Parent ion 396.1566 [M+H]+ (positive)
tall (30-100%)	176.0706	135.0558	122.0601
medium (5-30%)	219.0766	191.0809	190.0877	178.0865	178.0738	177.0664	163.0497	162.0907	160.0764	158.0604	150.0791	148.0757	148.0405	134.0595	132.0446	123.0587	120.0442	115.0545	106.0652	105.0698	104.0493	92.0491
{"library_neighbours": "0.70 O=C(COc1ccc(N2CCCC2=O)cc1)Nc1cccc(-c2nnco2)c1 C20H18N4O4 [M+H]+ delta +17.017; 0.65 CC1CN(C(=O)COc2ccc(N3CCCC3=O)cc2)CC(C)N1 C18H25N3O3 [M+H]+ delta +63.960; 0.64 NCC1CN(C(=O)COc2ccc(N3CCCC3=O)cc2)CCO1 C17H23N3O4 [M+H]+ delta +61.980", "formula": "C21H21N3O5", "fragments": "178.0738 C9H10N2O2+; 176.0706 C10H10NO2+; 160.0764 C10H10NO+; 148.0757 C9H10NO+; 148.0405 C8H6NO2+; 135.0558 C7H7N2O+; 122.0601 C7H8NO+; 120.0442 C7H6NO+", "smiles": "CC1Oc2ccc(NC(=O)COc3ccc(N4CCCC4=O)cc3)cc2NC1=O", "instrument": "Bruker timsTOF Pro 2", "collision_energy": "60 eV", "ccs": "186.4"}
